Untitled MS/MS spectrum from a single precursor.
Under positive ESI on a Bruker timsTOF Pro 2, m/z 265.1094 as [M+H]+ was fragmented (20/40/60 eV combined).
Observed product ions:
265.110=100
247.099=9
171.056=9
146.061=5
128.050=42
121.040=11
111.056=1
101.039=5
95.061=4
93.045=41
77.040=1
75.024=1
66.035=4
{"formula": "C15H12N4O", "smiles": "Cc1cnc(C(=O)Nc2ccc3ccccc3n2)cn1"}
